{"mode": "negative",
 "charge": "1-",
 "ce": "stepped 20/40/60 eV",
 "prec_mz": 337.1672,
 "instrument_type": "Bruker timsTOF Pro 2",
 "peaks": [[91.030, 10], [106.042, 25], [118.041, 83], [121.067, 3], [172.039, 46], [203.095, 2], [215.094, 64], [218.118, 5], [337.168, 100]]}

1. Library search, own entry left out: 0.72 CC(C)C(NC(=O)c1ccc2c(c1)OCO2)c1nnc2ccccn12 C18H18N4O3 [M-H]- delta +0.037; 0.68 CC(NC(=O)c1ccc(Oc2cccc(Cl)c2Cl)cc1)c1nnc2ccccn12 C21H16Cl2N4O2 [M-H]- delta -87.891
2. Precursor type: [M-H]-
3. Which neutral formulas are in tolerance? C10H24FN8O2P (+0.3 ppm), C19H22N4O2 (+0.6 ppm), C16H23FN4O3 (-2.8 ppm), C17H27N2O3P (-4.3 ppm); 37 CHNOPSFCl formulas within 10 ppm
4. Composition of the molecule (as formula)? C19H22N4O2
5. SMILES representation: COc1ccc(CC(=O)NC(c2nnc3ccccn23)C(C)C)cc1
